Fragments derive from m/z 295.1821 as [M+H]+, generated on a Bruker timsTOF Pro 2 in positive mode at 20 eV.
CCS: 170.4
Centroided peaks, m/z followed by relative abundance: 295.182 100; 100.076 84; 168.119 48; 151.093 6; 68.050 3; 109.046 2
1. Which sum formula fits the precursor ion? C16H24FN2O2+
2. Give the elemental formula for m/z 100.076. C5H10NO+
3. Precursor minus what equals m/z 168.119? C6H9NO2
4. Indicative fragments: 109.046 = fluorobenzyl
5. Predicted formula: C16H23FN2O2
6. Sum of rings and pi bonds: 6
7. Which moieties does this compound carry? amide; methoxy; secondary amine; benzene ring; pyrrolidine; aryl fluoride
8. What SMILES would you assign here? COC1CNC(C(=O)NCC(C)(C)c2ccccc2F)C1
